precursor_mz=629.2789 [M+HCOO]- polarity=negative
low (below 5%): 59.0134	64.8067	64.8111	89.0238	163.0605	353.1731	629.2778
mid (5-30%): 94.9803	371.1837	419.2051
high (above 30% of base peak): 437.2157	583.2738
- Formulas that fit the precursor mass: C28H47F3O5S2 (-1.7 ppm), C26H41F5N4O3S (-2.1 ppm), C26H41FN6O6S (+2.5 ppm), C29H44O12 (-4.4 ppm); 227 CHNOPSFCl formulas within 5 ppm
- Assigned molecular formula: C29H44O12
- Give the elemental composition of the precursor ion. C30H45O14-
- Fragmentation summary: 583.2738 C29H43O12-; 437.2157 C23H33O8-; 419.2051 C23H31O7-; 371.1837 C22H27O5-; 353.1731 C22H25O4-; 163.0605 C6H11O5-; 89.0238 C3H5O3-
- So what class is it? Steroids and steroid derivatives / Steroid lactones
- Natural-product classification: Terpenoids / Steroids / Cardenolides
- What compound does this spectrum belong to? ouabain
- Deduced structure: CC1OC(OC2CC(O)C3(CO)C4C(O)CC5(C)C(C6=CC(=O)OC6)CCC5(O)C4CCC3(O)C2)C(O)C(O)C1O
- MS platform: Orbitrap ID-X
- CE: NCE 20
